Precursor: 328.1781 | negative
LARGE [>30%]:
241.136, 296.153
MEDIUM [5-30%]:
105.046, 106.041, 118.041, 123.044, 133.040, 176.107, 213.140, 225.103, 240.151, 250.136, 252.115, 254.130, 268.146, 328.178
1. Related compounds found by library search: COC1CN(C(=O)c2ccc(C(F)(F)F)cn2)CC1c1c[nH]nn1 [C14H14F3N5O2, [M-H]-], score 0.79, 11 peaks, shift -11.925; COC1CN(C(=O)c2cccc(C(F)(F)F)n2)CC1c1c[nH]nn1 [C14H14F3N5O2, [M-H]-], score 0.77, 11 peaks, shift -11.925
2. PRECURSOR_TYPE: [M-H]-
3. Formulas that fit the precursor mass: C17H23N5O2 (+0.6 ppm), C9H27N7O4S (+2.6 ppm), C14H29F2NO3S (+5.3 ppm); 26 CHNOPSFCl formulas within 10 ppm
4. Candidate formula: C17H23N5O2
5. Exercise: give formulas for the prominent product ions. 296.153 C16H18N5O-, 241.136 C15H17N2O-, 213.140 C14H17N2-, 118.041 C6H4N3-, 105.046 C6H5N2-
6. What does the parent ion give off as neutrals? CH4O (methanol) to 296.153
7. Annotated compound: 5-tert-butyl-2-[(3S,4S)-3-methoxy-4-(1H-1,2,3-triazol-4-yl)pyrrolidine-1-carbonyl]pyridine
8. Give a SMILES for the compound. COC1CN(C(=O)c2ccc(C(C)(C)C)cn2)CC1c1c[nH]nn1
9. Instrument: Bruker timsTOF Pro 2
10. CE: 40 eV
11. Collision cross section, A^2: 192.3
